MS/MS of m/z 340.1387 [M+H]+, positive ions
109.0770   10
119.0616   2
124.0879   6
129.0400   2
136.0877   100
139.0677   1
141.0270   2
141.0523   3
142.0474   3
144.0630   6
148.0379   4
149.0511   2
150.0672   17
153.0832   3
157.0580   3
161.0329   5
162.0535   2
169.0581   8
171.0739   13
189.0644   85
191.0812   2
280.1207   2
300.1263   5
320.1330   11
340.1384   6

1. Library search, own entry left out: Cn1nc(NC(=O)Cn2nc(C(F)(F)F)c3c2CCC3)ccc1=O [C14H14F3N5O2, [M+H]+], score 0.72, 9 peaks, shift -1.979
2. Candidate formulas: C15H16F3N5O (+2.1 ppm), C15H24F3NS2 (+3.5 ppm), C12H25N3O4S2 (+8.2 ppm); 49 CHNOPSFCl formulas within 10 ppm
3. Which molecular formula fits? C15H16F3N5O
4. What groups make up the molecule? amide, pyrazole, pyrimidine, trifluoromethyl
5. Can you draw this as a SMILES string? CCc1ncc(NC(=O)Cn2nc(C(F)(F)F)c3c2CCC3)cn1
6. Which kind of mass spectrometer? Bruker timsTOF Pro 2
7. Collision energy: 40 eV
8. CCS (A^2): 181.4
